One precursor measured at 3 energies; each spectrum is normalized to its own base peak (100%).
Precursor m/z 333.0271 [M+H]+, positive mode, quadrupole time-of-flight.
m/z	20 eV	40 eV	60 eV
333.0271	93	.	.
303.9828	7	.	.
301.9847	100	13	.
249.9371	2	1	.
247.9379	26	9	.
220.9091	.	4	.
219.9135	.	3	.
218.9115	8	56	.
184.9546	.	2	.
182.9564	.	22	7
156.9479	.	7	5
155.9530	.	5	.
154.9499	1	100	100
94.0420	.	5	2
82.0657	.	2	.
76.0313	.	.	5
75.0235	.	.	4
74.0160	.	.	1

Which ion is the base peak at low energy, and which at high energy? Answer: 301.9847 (C11H13BrNO2S+) and 154.9499 (C6H4Br+), respectively.
- Which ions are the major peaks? 301.9847 C11H13BrNO2S+, 247.9379 C7H7BrNO2S+, 218.9115 C6H4BrO2S+, 154.9499 C6H4Br+
- Write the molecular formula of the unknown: C12H17BrN2O2S
- Give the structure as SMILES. CNC1CCCN(S(=O)(=O)c2ccccc2Br)C1
